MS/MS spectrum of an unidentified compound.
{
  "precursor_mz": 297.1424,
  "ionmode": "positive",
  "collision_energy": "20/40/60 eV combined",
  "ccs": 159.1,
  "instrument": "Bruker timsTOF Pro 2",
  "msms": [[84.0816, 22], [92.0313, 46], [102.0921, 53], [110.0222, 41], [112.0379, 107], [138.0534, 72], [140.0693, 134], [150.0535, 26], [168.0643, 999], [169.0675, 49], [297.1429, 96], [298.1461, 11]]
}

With [M+H]+ as the ion type, we get M = 297.1424 - 1.0073 = 296.1351.
27 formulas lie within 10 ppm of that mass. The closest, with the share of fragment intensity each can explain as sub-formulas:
C12H19F3N2O3 +1.2 ppm, 99%
C10H16N8O3 +2.0 ppm, 96%
C8H21N6O4P -3.6 ppm, 97%
C9H21ClN6O3 -4.2 ppm, 96%
C14H20N2O5 -7.1 ppm, 93%
Top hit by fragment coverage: C12H19F3N2O3 [+1.2 ppm, RDBE 3]
Assign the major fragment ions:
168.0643 C6H9F3NO+, loss of C6H11NO2
140.0693 C5H9F3N+, loss of C7H11NO3
138.0534 C5H7F3N+, loss of C7H13NO3
112.0379 C3H5F3N+, loss of C9H15NO3
110.0222 C3H3F3N+, loss of C9H17NO3
102.0921 C5H12NO+, loss of C7H8F3NO2
92.0313 C3H4F2N+, loss of C9H16FNO3
These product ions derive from CC1(O)CCN(C(=O)C2COCCN2CC(F)(F)F)C1, molecular formula C12H19F3N2O3.
